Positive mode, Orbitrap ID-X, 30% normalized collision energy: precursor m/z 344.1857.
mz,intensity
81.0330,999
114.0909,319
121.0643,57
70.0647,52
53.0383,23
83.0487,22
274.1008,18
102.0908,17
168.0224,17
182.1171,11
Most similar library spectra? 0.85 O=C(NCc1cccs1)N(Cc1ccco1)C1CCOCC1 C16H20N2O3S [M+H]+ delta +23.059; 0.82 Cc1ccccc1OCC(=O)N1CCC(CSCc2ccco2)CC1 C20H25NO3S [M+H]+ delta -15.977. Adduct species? [M+H]+. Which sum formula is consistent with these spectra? C20H25NO4. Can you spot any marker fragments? 121.0643 = methoxybenzyl. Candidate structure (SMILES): COc1ccc(CCC(=O)N(Cc2ccco2)C2CCOCC2)cc1.
